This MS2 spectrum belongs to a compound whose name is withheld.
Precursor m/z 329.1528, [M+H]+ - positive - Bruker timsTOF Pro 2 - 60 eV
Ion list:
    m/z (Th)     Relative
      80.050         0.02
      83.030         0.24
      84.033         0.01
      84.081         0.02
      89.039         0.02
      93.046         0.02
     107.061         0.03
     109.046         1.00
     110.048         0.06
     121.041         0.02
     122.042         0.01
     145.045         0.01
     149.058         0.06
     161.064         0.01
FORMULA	C16H17FN6O
SMILES	Fc1cccc(CN(CC2CCCO2)c2ccc3nnnn3n2)c1
